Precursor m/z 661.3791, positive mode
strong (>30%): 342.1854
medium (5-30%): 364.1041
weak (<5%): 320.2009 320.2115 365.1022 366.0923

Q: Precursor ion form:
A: [2M+Na]+
Q: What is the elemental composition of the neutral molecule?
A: C19H26FNO2
Q: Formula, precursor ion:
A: C38H52F2N2NaO4+
Q: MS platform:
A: Bruker timsTOF Pro 2
Q: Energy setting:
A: 40 eV
Q: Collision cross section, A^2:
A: 247.0
